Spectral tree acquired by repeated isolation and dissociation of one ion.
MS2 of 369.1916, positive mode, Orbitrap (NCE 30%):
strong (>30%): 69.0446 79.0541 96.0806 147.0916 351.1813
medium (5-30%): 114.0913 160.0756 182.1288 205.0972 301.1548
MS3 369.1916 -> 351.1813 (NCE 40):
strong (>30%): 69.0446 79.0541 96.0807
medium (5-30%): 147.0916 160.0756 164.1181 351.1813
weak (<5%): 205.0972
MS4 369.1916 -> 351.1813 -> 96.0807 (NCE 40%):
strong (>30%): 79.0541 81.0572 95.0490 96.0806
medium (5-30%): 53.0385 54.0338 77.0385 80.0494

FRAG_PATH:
C20H25N4O3+ -(H2O)-> C20H23N4O2+ -(C14H13N3O2)-> C6H10N+
ADDUCT: [M+H]+
FORMULA: C20H24N4O3
SMILES: O=C1CCc2cc(CC(=O)NC3CC(Cn4cccn4)CC3O)ccc2N1
